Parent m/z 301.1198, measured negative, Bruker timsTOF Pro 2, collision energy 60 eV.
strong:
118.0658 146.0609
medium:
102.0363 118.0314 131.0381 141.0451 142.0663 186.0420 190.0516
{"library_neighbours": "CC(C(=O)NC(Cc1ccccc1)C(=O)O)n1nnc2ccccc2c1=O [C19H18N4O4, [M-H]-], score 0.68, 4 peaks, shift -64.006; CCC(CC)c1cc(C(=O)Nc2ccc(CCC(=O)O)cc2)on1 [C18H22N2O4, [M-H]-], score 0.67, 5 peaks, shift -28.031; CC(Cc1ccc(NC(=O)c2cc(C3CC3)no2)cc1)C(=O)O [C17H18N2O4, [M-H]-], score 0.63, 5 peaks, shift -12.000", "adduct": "[M-H]-", "neutral_mass": "302.1267", "formula": "C16H18N2O4", "fragments": "190.0516 C10H8NO3-; 131.0381 C8H5NO-; 118.0658 C8H8N-; 118.0314 C7H4NO-; 102.0363 C7H4N-", "groups": "carboxylic acid, amide, benzene ring", "smiles": "CC(C)c1cc(C(=O)Nc2cccc(CCC(=O)O)c2)on1", "name": "3-{3-[3-(propan-2-yl)-1,2-oxazole-5-amido]phenyl}propanoic acid"}
